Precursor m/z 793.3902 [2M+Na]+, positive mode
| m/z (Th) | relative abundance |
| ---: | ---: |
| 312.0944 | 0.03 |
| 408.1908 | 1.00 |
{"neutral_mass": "385.2002", "formula": "C21H27N3O4", "instrument": "Bruker timsTOF Pro 2", "collision_energy": "40 eV", "ccs": "264.7"}
